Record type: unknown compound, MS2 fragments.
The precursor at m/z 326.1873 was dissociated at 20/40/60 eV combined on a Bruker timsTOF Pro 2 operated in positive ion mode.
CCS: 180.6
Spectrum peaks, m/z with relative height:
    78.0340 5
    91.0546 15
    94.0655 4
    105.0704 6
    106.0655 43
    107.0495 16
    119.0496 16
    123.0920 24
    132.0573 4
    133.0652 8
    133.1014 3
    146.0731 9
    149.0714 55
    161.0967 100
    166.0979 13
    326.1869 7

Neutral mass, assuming [M+H]+: 326.1873 - 1.0073 = 325.1800 Da.
formula_candidates=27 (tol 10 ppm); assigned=C19H23N3O2; error=+3.1 ppm; rdbe=10
Working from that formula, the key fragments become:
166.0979 C8H12N3O+, loss of C11H12O
161.0967 C11H13O+, loss of C8H11N3O
149.0714 C8H9N2O+, loss of C11H15NO
146.0731 C8H8N3+, loss of C11H16O2
123.0920 C7H11N2+, loss of C12H13NO2
119.0496 C8H7O+, loss of C11H17N3O
107.0495 C7H7O+, loss of C12H17N3O
106.0655 C7H8N+, loss of C12H16N2O2
91.0546 C7H7+, loss of C12H17N3O2; benzyl/tropylium
Fragment-to-structure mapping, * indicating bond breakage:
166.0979 *NC(=O)NCCc1ccccn1
161.0967 *C1CC(C)(C)Oc2ccccc21
149.0714 *C(=O)NCCc1ccccn1
123.0920 *NCCc1ccccn1
We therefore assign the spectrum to c1(CCNC(=O)NC2CC(C)(C)Oc3ccccc32)ccccn1, a compound of formula C19H23N3O2.
